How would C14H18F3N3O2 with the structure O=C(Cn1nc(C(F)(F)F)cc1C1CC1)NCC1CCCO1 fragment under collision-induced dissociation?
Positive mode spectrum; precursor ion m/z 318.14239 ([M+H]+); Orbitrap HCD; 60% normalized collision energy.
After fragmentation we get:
41.03851,13
43.01778,34
55.05409,29
57.03336,5
57.06975,38
65.03841,6
67.05401,83
81.03319,15
84.08061,9
85.06459,47
91.05401,19
119.04897,15
119.05963,5
141.04808,8
169.05710,98
189.06325,100
